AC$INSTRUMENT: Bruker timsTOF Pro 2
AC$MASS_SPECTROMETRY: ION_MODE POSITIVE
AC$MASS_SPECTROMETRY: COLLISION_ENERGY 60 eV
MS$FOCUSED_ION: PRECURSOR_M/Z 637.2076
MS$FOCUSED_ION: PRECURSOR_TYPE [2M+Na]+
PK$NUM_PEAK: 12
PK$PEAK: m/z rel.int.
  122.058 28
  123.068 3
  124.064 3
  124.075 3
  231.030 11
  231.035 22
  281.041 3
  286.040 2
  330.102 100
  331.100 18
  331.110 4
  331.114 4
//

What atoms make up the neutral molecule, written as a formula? C13H17N5O2S
Fragment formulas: 122.058 C5H9NNaO+
Inferred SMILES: COc1ccc(-n2cnnc2SC(C)C(=O)N(C)C)cn1
